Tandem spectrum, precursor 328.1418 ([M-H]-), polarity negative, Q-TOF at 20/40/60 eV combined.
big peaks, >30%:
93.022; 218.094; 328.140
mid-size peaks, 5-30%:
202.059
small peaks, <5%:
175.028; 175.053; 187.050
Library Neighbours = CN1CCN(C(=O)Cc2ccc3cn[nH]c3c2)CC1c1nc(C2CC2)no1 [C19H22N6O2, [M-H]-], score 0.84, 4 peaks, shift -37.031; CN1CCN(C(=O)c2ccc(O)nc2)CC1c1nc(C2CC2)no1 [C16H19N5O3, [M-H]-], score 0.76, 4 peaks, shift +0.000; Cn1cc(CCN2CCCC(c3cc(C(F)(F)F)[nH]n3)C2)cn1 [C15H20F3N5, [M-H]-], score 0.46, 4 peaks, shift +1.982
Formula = C16H19N5O3
Smiles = CN1CCN(C(=O)c2cncc(O)c2)CC1c1nc(C2CC2)no1
